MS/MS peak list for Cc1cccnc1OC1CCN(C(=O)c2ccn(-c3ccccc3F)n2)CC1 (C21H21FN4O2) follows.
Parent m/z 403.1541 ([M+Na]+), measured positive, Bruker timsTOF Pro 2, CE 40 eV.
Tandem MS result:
93.0722 2
127.0544 2
189.0479 14
294.1008 100 C15H14FN3NaO+
403.1538 30 C21H21FN4NaO2+
